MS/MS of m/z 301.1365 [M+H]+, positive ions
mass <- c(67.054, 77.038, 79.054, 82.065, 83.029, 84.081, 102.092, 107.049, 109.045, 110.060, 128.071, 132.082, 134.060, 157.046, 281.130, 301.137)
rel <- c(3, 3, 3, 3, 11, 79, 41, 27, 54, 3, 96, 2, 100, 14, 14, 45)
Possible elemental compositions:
C14H18F2N2O3 (+2.2 ppm), C10H17FN8S (+3.8 ppm), C14H21FN2O2S (-5.2 ppm), C9H16F4N6O (-9.8 ppm); 37 CHNOPSFCl formulas within 10 ppm
Deduce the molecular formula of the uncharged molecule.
C14H18F2N2O3
Fragmentation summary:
281.130 C14H18FN2O3+, 157.046 C8H7F2O+, 134.060 C8H8NO+, 128.071 C6H10NO2+, 109.045 C7H6F+, 107.049 C7H7O+, 102.092 C5H12NO+, 84.081 C5H10N+
What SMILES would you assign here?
O=C(NCc1ccccc1OC(F)F)N1CCC(O)CC1
Instrument:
Bruker timsTOF Pro 2
Which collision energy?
stepped 20/40/60 eV
Collision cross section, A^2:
165.9
